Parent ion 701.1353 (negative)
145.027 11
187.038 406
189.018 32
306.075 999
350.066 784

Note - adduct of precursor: [2M-H]-. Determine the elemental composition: C17H12F3NO4. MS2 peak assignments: 306.075 C16H11F3NO2-, 187.038 C9H6F3O-. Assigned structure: C(=O)(c1cccc(C(F)(F)F)c1)N1CC(C(=O)O)Oc2ccccc21. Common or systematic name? 4-[3-(trifluoromethyl)benzoyl]-3,4-dihydro-2H-1,4-benzoxazine-2-carboxylic acid. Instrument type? Bruker timsTOF Pro 2. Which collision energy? 40 eV. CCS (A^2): 242.3.
